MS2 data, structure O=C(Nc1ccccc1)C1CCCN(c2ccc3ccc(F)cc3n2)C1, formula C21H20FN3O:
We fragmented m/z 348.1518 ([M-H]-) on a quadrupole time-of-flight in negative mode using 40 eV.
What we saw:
92.052 38
160.057 21 = C10H7FN-
161.053 11 = C9H6FN2-
187.068 100 = C11H8FN2-
229.113 3 = C14H14FN2-
CCS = 189.2
